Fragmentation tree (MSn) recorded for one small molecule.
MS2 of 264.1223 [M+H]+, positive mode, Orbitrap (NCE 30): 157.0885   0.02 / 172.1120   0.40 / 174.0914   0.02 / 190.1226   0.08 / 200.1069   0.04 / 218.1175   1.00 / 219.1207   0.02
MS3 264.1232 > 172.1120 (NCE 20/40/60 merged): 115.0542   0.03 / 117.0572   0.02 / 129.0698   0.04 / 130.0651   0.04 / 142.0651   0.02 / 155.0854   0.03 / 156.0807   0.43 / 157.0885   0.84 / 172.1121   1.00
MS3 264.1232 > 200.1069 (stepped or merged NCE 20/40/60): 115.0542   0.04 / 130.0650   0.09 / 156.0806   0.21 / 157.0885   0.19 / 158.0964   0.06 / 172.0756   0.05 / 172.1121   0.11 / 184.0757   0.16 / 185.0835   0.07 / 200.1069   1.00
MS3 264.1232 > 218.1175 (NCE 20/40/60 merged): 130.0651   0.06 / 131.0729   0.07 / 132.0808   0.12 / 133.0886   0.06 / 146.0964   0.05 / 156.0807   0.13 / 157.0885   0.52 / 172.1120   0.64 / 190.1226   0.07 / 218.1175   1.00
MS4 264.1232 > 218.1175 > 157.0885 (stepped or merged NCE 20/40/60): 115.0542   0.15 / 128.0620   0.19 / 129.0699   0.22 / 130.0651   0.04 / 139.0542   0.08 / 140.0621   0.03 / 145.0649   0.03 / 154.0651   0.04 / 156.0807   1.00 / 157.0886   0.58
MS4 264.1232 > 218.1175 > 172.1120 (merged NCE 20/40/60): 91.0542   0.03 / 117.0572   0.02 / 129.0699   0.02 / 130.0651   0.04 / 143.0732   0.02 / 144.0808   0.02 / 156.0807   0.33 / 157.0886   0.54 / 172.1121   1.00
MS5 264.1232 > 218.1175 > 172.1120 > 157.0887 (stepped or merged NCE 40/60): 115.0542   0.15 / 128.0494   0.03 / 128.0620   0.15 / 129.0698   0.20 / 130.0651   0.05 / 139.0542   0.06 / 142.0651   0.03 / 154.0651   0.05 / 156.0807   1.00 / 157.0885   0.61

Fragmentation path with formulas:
C14H18NO4+ -(C2H4O4)-> C12H14N+
C14H18NO4+ -(CH4O3)-> C13H14NO+
C14H18NO4+ -(CH2O2)-> C13H16NO2+ -(C2H5O2)-> C11H11N+
C14H18NO4+ -(CH2O2)-> C13H16NO2+ -(CH2O2)-> C12H14N+ -(CH3)-> C11H11N+
- Neutral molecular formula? C14H17NO4
- Deduced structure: CC(O)(CN1C(=O)C(C)(C)c2ccccc21)C(=O)O
